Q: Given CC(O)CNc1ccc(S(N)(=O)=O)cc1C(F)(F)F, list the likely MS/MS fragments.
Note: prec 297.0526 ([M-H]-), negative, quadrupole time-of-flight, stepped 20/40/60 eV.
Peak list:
77.9659 4 NO2S-
79.9819 12 H2NO2S-
133.0335 3
134.0415 5
140.0310 4 C7H4F2N-
144.0190 8 C7H3F3-
207.9806 8
213.0129 2 C8H6FN2O2S-
219.0036 3
223.9999 100 C7H5F3NO2S-
233.0200 4 C8H7F2N2O2S-
237.0332 2 C10H9N2O3S-
239.0103 7 C7H6F3N2O2S-
253.0267 7 C8H8F3N2O2S-
277.0465 4 C10H11F2N2O3S-
297.0531 79 C10H12F3N2O3S-
Collision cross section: 158.5
